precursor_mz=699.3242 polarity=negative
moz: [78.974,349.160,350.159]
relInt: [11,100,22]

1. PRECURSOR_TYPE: [2M-H]-
2. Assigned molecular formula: C18H26N2O3S
3. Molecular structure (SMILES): c1(C(=O)N2CCCC2C2CCCCC2)cccc(CS(N)(=O)=O)c1
4. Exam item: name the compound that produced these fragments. [3-(2-cyclohexylpyrrolidine-1-carbonyl)phenyl]methanesulfonamide
5. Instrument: Bruker timsTOF Pro 2
6. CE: 20/40/60 eV combined
7. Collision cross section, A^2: 266.0
